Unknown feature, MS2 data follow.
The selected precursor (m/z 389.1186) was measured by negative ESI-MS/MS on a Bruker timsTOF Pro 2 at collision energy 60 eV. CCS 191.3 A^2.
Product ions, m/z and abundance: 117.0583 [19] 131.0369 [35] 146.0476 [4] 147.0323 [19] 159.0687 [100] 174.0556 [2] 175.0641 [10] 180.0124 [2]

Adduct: [M-H]-
Formula: C19H22N2O5S
Smiles: c1(C)ccc(C2COCCN2S(=O)(=O)c2ccc3c(c2)CCCC(=O)N3)o1
Name: 7-{[3-(5-methylfuran-2-yl)morpholin-4-yl]sulfonyl}-2,3,4,5-tetrahydro-1H-1-benzazepin-2-one
